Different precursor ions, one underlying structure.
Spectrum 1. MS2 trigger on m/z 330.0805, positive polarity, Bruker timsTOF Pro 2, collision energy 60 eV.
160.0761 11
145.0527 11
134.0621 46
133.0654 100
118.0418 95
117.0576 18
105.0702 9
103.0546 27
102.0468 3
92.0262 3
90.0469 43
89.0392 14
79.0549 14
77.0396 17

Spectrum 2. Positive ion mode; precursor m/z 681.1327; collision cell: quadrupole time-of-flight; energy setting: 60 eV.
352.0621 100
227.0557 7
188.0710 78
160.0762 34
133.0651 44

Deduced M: 329.0732 from 330.0805 as [M+H]+; 329.0717 from 681.1327 as [2M+Na]+.
{"formula": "C17H15NO4S", "fragments": "from the [2M+Na]+ precursor, 352.0621 C17H15NNaO4S+, 188.0710 C11H10NO2+", "smiles": "COc1ccc(-c2nc(CS(=O)(=O)c3ccccc3)co2)cc1"}
